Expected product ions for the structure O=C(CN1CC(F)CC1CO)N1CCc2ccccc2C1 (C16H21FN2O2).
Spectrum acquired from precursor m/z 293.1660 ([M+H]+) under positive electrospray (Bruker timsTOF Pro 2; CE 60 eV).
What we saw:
>30%	132.082
5-30%	68.050 82.066 83.049 84.082 88.056 94.066 102.072 103.056 112.076 114.072
<5%	80.050
Collision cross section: 171.1
